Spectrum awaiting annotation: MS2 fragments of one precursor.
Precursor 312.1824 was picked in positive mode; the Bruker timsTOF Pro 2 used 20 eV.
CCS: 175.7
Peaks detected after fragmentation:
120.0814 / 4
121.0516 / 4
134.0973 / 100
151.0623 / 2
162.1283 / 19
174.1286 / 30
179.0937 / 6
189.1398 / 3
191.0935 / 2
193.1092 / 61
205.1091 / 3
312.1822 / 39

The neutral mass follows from [M+H]+ as 312.1824 - 1.0073 = 311.1751 Da.
20 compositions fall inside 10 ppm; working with C17H21N5O (+1.6 ppm; RDBE 10).
My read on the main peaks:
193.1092 C9H13N4O+, loss of C8H9N
179.0937 C8H11N4O+, loss of C9H11N
174.1286 C12H16N+, loss of C5H6N4O
162.1283 C11H16N+, loss of C6H6N4O
134.0973 C9H12N+, loss of C8H10N4O
121.0516 C5H5N4+, loss of C12H17NO
120.0814 C8H10N+, loss of C9H12N4O
Hence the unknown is CCC1CN(C)c2ccccc2CN1C(=O)c1nccnc1N, corresponding to C17H21N5O.
Heads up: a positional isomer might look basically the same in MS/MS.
